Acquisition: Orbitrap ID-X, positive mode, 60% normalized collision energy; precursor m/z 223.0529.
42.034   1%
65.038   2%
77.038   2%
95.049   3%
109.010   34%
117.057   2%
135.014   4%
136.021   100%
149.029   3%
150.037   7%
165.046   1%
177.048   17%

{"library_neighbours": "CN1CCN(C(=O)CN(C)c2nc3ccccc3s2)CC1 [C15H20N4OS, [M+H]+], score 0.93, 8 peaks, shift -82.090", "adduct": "[M+H]+", "formula": "C10H10N2O2S", "fragments": "177.048 C9H9N2S+, 136.021 C7H6NS+, 135.014 C7H5NS+", "neutral_losses": "CH2O2 (formic acid (or H2O + CO)) to 177.048", "groups": "carboxylic acid, benzene ring, thiazole", "smiles": "c1(N(C)CC(=O)O)nc2ccccc2s1"}
